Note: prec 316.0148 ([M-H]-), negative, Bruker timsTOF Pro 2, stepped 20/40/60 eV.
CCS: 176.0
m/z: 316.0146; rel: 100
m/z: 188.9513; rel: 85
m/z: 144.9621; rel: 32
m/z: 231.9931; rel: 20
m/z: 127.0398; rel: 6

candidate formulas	C13H13Cl2NO4 (-0.3 ppm), C10H14Cl2FNO5 (-3.9 ppm), C9H17Cl2N3OS2 (+9.7 ppm); 74 CHNOPSFCl formulas within 10 ppm
formula	C13H13Cl2NO4
fragments	231.9931 C9H8Cl2NO2-; 144.9621 C6H3Cl2-; 127.0398 C6H7O3-
smiles	O=C(O)CC1CN(C(=O)c2cccc(Cl)c2Cl)CCO1
